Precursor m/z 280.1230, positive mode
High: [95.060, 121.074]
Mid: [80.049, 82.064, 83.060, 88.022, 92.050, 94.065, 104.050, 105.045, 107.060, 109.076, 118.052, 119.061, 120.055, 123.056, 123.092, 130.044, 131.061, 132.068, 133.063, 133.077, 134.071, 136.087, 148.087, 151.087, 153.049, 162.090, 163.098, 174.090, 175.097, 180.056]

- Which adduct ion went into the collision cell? [M+H]+
- Possible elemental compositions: C12H17N5OS (+1.2 ppm), C7H12F3N9 (-3.8 ppm), C11H21NO5S (+6.0 ppm), C8H17N5O6 (-7.7 ppm); 20 CHNOPSFCl formulas within 10 ppm
- Molecular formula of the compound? C12H17N5OS
- Main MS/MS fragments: 123.056 C6H7N2O+, 119.061 C7H7N2+, 95.060 C5H7N2+
- Assigned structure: CCc1nsc(NC2CCOC2c2cnn(C)c2)n1
- Which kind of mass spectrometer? Bruker timsTOF Pro 2
- CE: 40 eV
- CCS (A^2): 162.4
